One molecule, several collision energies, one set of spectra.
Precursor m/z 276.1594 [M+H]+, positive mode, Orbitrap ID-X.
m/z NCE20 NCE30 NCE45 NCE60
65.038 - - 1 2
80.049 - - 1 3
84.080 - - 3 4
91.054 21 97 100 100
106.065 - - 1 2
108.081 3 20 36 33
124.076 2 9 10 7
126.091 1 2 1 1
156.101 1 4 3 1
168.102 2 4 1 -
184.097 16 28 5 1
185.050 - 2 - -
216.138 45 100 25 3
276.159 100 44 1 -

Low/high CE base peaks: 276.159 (C16H22NO3+) / 91.054 (C7H7+).
{"fragments": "216.138 C14H18NO+; 184.097 C9H14NO3+; 124.076 C7H10NO+; 108.081 C7H10N+; 91.054 C7H7+", "formula": "C16H21NO3", "smiles": "COC(=O)C12CCCN1CC(OCc1ccccc1)C2", "name": "Methyl (2R,7aR)-2-(benzyloxy)tetrahydro-1H-pyrrolizine-7a(5H)-carboxylate"}
